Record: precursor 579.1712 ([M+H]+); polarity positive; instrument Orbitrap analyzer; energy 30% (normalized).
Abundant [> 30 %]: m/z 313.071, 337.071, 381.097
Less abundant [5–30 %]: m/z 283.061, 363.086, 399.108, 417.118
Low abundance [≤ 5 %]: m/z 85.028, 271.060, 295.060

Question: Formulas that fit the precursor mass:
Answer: C27H30O14 (+0.6 ppm), C17H37ClFN2O14P (-2.7 ppm), C17H36FO18P (+2.8 ppm), C26H27N8O4PS (+4.4 ppm); 396 CHNOPSFCl formulas within 5 ppm
Question: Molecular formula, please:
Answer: C27H30O14
Question: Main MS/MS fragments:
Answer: 381.097 C21H17O7+, 337.071 C19H13O6+, 313.071 C17H13O6+
Question: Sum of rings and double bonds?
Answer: 13
Question: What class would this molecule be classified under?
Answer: Phenylpropanoids and polyketides > Flavonoids > Flavonoid glycosides
Question: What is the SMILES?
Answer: CC1OC(Oc2cc(O)c3c(=O)cc(-c4ccc(O)cc4)oc3c2C2OC(CO)C(O)C(O)C2O)C(O)C(O)C1O
